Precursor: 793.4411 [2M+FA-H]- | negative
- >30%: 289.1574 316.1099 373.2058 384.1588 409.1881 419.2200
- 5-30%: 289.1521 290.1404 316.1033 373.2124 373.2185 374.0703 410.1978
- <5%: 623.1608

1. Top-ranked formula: C21H30N2O4
2. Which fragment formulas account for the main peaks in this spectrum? 373.2124 C21H29N2O4-; 290.1404 C16H20NO4-; 289.1574 C16H21N2O3-
3. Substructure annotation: amide, alcohol, benzene ring, piperidine
4. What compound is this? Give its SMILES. CCOc1ccc(C(=O)N2CCC(NC(=O)CC3(O)CCCC3)CC2)cc1
5. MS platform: Bruker timsTOF Pro 2
6. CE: 40 eV
7. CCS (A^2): 275.8
